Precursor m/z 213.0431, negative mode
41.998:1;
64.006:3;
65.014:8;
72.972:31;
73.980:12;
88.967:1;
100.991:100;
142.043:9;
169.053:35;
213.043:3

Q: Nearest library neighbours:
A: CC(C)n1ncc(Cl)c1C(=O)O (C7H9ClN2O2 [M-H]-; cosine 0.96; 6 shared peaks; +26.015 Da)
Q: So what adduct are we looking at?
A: [M-H]-
Q: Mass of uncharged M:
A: 214.0509
Q: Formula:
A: C9H11ClN2O2
Q: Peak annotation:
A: 169.053 C8H10ClN2-, 100.991 C3H2ClN2-, 65.014 C3HN2-
Q: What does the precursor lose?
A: CO2 (carbon dioxide) to 169.053
Q: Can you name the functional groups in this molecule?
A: carboxylic acid; pyrazole; aryl chloride
Q: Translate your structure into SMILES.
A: O=C(O)c1c(Cl)cnn1C1CCCC1
Q: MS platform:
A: Orbitrap ID-X, MSn scans merged into one pseudo-MS2
Q: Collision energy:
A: merged NCE 15/20/40/60
